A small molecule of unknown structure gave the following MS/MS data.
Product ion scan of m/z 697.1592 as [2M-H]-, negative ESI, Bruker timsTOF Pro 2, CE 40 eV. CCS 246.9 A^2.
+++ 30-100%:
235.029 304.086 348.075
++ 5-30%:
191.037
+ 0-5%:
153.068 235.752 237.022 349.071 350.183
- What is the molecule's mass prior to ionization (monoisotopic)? 349.0829
- What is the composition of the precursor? C32H31Cl2N6O8-
- What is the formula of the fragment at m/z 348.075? C16H15ClN3O4-
- Best-fit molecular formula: C16H16ClN3O4
- What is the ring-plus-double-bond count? 10
- SMILES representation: Cc1c(C(=O)N2CCOCC2C(=O)O)cnn1-c1cccc(Cl)c1
